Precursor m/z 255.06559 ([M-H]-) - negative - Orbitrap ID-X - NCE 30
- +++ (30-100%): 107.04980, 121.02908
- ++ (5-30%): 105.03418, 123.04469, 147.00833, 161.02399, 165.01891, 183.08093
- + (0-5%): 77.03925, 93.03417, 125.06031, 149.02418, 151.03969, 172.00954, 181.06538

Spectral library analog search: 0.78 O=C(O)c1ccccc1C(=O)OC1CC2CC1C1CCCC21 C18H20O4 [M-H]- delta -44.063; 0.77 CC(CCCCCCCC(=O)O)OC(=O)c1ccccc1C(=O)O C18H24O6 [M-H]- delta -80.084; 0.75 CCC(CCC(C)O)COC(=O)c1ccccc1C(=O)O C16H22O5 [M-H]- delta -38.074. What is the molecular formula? C15H12O4. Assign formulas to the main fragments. 183.08093 C13H11O-, 147.00833 C8H3O3-, 121.02908 C7H5O2-, 107.04980 C7H7O-, 105.03418 C7H5O-. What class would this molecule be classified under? Benzene and substituted derivatives / Benzoic acids and derivatives. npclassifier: Shikimates and Phenylpropanoids; Phenolic acids (C6-C1); Simple phenolic acids. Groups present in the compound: carboxylic acid; ester; benzene ring. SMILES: O=C(O)c1ccccc1C(=O)OCc1ccccc1. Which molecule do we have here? Monobenzyl phthalate. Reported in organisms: Nicotiana tabacum.
